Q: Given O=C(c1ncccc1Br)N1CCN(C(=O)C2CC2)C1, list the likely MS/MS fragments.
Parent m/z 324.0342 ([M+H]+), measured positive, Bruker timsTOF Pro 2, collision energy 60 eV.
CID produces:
Intense, over 30%	182.9561 [C6H4BrN2+],155.9453 [C5H3BrN+]
Moderate, 5 to 30%	112.0761 [C6H10NO+],76.0184 [C5H2N+]
Faint, up to 5%	226.9831 [C8H8BrN2O+],183.9396 [C6H3BrNO+],173.9556,69.0342 [C4H5O+]
